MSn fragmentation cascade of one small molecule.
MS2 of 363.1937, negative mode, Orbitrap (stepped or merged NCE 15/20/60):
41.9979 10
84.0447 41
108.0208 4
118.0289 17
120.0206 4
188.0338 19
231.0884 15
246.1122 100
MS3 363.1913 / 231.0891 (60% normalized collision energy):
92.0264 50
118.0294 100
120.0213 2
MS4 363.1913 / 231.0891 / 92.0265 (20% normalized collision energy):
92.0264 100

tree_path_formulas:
C19H27N2O5-, minus C6H14NO2 gives C13H13NO3-, minus C7H9NO2 gives C6H4O-
Precursor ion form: [M-H]-
Top-ranked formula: C19H28N2O5
2D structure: c1(C(=O)NC(CC(C)C)C(=O)NCCCC(=O)OC)ccc(OC)cc1
